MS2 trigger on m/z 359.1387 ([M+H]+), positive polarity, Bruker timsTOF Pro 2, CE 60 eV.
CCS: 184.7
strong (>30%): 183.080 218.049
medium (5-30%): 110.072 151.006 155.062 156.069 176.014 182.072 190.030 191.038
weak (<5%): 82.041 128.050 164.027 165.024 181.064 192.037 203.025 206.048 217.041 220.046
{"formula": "C17H19ClN6O", "smiles": "COC1CC(c2nnc3n2CCC3)N(c2ncc(Cl)c(C)c2C#N)C1"}
